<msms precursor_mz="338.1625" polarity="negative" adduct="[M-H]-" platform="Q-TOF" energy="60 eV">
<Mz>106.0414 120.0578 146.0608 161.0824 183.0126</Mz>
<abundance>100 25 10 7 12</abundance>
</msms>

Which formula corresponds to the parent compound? C18H21N5O2
Enter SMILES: COc1cccc(CC(N)C(=O)Nc2cnc3c(c2)c(C)nn3C)c1
Which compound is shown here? 2-amino-N-{1,3-dimethyl-1H-pyrazolo[3,4-b]pyridin-5-yl}-3-(3-methoxyphenyl)propanamide
